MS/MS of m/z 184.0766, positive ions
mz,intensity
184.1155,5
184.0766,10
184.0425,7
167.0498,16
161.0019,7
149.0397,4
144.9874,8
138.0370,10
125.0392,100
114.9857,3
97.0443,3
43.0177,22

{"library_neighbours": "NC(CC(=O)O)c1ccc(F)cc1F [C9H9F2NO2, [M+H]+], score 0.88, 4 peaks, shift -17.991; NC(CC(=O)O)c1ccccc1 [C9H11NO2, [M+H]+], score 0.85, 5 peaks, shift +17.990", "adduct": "[M+H]+", "candidate_formulas": "C9H10FNO2 (-1.3 ppm), C4H11ClFN5 (+3.4 ppm), C12H9NO (+5.0 ppm)", "formula": "C9H10FNO2", "precursor_ion": "C9H11FNO2+", "fragments": "167.0498 C9H8FO2+; 149.0397 C9H6FO+; 97.0443 C6H6F+; 43.0177 C2H3O+", "groups": "carboxylic acid; primary amine; benzene ring; aryl fluoride", "name": "3-amino-3-(3-fluorophenyl)propanoic acid", "smiles": "NC(CC(=O)O)c1cccc(F)c1", "instrument": "Orbitrap ID-X", "collision_energy": "15% (normalized)"}
